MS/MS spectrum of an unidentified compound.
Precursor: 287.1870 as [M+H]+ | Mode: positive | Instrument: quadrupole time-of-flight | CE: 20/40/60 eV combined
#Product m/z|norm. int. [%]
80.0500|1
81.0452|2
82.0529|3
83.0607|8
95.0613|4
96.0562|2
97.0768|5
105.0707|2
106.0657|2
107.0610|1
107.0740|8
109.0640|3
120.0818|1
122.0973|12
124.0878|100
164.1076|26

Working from [M+H]+: M = 287.1870 - 1.0073 = 286.1797 Da.
Accurate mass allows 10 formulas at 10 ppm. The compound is C16H22N4O (+1.3 ppm, 8 rings plus double bonds).
Fragment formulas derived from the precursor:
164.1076 C10H14NO+, loss of C6H9N3
124.0878 C6H10N3+, loss of C10H13NO
122.0973 C8H12N+, loss of C8H11N3O
107.0740 C7H9N+, loss of C9H14N3O
83.0607 C4H7N2+, loss of C12H16N2O
Annotated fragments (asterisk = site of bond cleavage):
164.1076 *CC(=O)Nc1ccc(C)cc1C
124.0878 *C(C)Nc1cnn(C)c1
122.0973 *Nc1ccc(C)cc1C
83.0607 *c1cnn(C)c1
Formula C16H22N4O - structure Cc1ccc(NC(=O)CC(C)Nc2cnn(C)c2)c(C)c1.
